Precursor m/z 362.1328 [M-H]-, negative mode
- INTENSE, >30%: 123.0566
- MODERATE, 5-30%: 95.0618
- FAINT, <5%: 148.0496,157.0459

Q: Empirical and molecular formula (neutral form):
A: C18H19F2N3O3
Q: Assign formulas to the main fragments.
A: 157.0459 C11H6F-, 123.0566 C6H7N2O-, 95.0618 C5H7N2-
Q: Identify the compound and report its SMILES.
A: c1(OC(F)F)ccc2c(c1)CCCC2NC(=O)c1c(C)c(C)n[nH]c1=O
Q: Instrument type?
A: Bruker timsTOF Pro 2
Q: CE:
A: 60 eV
Q: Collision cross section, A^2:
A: 190.0
